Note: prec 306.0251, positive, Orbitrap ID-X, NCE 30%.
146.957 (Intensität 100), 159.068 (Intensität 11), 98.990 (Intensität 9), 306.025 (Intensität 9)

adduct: [M+H]+
candidate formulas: C14H11NO3S2 (-0.7 ppm), C8H10F3NO6S (-0.9 ppm), C7H13Cl2N3O6 (-1.0 ppm), C6H13ClFN5O2S2 (-1.6 ppm), C9H3F4N5O3 (+2.0 ppm); 31 CHNOPSFCl formulas within 5 ppm
formula: C14H11NO3S2
fragments: 159.068 C10H9NO+; 146.957 C4H3O2S2+
smiles: Cc1cc(=O)n(S(=O)(=O)c2cccs2)c2ccccc12
